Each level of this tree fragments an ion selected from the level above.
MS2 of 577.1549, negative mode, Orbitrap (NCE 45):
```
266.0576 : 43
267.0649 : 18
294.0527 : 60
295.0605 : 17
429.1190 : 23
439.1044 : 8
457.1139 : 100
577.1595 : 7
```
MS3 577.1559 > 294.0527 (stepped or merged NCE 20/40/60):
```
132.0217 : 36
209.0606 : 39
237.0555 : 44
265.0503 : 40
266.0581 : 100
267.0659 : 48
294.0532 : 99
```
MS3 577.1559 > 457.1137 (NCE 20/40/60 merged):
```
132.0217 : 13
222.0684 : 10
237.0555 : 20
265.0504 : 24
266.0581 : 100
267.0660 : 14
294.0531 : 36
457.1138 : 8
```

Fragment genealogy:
C27H29O14- -(C10H19O9)-> C17H10O5-
C27H29O14- -(C4H8O4)-> C23H21O10-
1. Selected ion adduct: [M-H]-
2. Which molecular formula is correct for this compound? C27H30O14
3. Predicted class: Isoflavonoids
4. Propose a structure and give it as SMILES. O=c1c(-c2ccc(OC3OC(CO)C(O)C(O)C3O)cc2)coc2c(C3OC(CO)C(O)C(O)C3O)c(O)ccc12
